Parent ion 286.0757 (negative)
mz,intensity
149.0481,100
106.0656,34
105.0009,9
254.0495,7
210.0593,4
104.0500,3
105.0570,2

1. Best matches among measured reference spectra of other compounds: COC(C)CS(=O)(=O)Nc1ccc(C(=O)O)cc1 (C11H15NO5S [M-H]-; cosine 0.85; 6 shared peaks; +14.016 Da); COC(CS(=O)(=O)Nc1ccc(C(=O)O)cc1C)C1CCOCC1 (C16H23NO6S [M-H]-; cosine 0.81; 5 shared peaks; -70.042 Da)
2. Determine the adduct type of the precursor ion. [M-H]-
3. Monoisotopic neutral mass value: 287.0827
4. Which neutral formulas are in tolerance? C12H17NO5S (+0.8 ppm), C9H18FNO6S (-3.2 ppm), C16H17NS2 (+9.5 ppm); 36 CHNOPSFCl formulas within 10 ppm
5. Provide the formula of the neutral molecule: C12H17NO5S
6. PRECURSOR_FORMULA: C12H16NO5S-
7. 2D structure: COC(C)CS(=O)(=O)Nc1ccc(C(=O)O)cc1C
8. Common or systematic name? 4-(2-methoxypropanesulfonamido)-3-methylbenzoic acid
9. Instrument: Bruker timsTOF Pro 2
10. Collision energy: 40 eV
11. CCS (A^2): 162.8
